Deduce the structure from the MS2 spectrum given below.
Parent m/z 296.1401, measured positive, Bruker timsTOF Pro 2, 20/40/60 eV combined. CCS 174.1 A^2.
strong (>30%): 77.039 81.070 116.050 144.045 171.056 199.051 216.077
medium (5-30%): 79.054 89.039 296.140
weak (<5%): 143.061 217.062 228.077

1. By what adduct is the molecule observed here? [M+H-H2O]+
2. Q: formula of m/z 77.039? C6H5+
3. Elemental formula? C17H19N3O3
4. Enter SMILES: O=C(NCC1(O)CCCC1)c1cnc(Oc2ccccc2)cn1
5. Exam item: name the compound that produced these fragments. N-[(1-hydroxycyclopentyl)methyl]-5-phenoxypyrazine-2-carboxamide
